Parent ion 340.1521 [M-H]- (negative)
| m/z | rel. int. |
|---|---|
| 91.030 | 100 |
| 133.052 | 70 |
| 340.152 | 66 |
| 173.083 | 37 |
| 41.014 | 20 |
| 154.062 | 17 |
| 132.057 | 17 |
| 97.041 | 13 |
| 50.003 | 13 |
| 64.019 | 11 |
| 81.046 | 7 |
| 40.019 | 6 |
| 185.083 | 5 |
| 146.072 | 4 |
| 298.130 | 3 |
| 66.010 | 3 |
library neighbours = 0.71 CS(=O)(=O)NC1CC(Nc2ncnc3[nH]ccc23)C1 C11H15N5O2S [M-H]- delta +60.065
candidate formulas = C16H19N7O2 (-1.9 ppm), C14H28ClNO6 (-3.3 ppm), C24H20FN (+4.1 ppm), C16H21F6N (+4.6 ppm); 23 CHNOPSFCl formulas within 5 ppm
formula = C16H19N7O2
rdbe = 11
groups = pyrrolidine; pyrimidine
smiles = Cn1c(N2CCC(Nc3ncnn4cccc34)C2)cc(=O)n(C)c1=O
instrument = Orbitrap ID-X, MSn scans merged into one pseudo-MS2
collision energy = stepped or merged NCE 20/30/40/60
